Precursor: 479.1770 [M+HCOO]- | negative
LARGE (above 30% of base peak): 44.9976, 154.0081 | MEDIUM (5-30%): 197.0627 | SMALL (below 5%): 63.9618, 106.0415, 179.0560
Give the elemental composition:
C21H27FN4O3S
Substructures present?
amide, sulfone, benzene ring, piperidine, pyrimidine, aryl fluoride
Write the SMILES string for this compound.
CC(C)S(=O)(=O)c1ccc(CC(=O)NCC2CCN(c3ncc(F)cn3)CC2)cc1
Instrument:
Orbitrap ID-X
Collision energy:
NCE 60%
